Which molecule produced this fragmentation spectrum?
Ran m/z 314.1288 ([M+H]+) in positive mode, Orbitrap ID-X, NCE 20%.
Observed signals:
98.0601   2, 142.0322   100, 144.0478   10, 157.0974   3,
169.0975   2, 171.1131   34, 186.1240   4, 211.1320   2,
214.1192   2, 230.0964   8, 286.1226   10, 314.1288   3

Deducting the [M+H]+ adduct from the precursor gives 314.1288 - 1.0073 = 313.1215 Da.
The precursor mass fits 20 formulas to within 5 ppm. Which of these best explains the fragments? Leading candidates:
C9H20FN5O4S -1.5 ppm, 100%
C12H19N5O3S +2.1 ppm, 100%
C10H24N3O4PS -3.2 ppm, 100%
C11H24ClN3O3S -3.7 ppm, 36%
C8H18F2N7O2P -4.0 ppm, 37%
Parsimony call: C12H19N5O3S (+2.1 ppm, RDBE 6) beats C9H20FN5O4S, which covers the fragments equally but needs more heteroatom kinds.
Subformula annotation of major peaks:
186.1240 C8H16N3O2+, loss of C4H4N2OS
171.1131 C8H15N2O2+, loss of C4H5N3OS
157.0974 C7H13N2O2+, loss of C5H7N3OS
Pieces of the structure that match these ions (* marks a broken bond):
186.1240 *NCCN1CCN(C(=O)OC)CC1
171.1131 *CCN1CCN(C(=O)OC)CC1
157.0974 *CN1CCN(C(=O)OC)CC1
In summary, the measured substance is COC(=O)N1CCN(CCNC(=O)c2snnc2C)CC1, of composition C12H19N5O3S.
